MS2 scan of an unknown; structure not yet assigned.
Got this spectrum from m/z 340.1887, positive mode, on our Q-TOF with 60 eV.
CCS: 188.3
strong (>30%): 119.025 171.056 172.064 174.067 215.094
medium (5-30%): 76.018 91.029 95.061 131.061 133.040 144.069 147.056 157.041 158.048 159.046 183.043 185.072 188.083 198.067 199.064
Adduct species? [M+H]+. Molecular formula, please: C17H21N7O. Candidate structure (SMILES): c1(CN(C)C(=O)Nc2ccc(-n3nc(C)cc3C)nc2)cnn(C)c1. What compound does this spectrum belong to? 1-[6-(3,5-dimethyl-1H-pyrazol-1-yl)pyridin-3-yl]-3-methyl-3-[(1-methyl-1H-pyrazol-4-yl)methyl]urea.
